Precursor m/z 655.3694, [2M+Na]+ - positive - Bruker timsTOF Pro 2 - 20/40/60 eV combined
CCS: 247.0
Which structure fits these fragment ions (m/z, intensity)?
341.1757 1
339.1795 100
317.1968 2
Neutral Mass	316.1899
Formula	C17H24N4O2
